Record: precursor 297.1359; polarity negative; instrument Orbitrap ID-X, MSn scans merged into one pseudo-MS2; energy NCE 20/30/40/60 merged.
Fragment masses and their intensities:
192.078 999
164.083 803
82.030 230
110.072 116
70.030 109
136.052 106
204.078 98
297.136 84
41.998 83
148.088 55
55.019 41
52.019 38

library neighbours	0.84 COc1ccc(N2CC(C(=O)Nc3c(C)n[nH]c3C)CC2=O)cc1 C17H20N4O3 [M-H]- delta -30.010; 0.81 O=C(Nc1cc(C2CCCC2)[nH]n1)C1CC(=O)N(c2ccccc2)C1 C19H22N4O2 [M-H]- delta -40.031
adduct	[M-H]-
neutral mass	298.1430
candidate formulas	C16H18N4O2 (+0.7 ppm), C12H23FO7 (+1.3 ppm), C10H24Cl2N6 (-2.6 ppm), C13H22ClF3N2 (+2.7 ppm), C11H19ClN8 (+3.5 ppm); 13 CHNOPSFCl formulas within 5 ppm
formula	C16H18N4O2
precursor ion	C16H17N4O2-
fragments	192.078 C9H10N3O2-, 164.083 C8H10N3O-, 110.072 C5H8N3-, 82.030 C4H4NO-, 70.030 C3H4NO-
diagnostic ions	41.998 = cyanate
smiles	Cc1n[nH]c(C)c1NC(=O)C1CC(=O)N(c2ccccc2)C1
